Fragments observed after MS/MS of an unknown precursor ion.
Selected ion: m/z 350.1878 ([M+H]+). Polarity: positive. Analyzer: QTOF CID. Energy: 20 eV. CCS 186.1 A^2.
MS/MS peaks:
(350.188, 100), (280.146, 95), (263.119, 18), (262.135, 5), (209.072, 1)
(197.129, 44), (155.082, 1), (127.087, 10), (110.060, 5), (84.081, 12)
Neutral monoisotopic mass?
349.1802
Q: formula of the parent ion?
C18H25FN3O3+
Major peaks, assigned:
280.146 C14H19FN3O2+, 263.119 C14H16FN2O2+, 262.135 C14H17FN3O+, 127.087 C6H11N2O+, 110.060 C6H8NO+, 84.081 C5H10N+
Annotation, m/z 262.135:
C14H17FN3O+
Which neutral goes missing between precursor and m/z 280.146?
C4H6O
Any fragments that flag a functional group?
84.081 = tetrahydropyridinium (piperidine type)
What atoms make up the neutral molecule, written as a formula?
C18H24FN3O3
How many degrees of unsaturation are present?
8
Predicted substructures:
amide, benzene ring, piperidine, aryl fluoride
Suggested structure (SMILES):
Cc1ccc(F)c(NC(=O)C(=O)N2CCCC(NC(=O)C(C)C)C2)c1
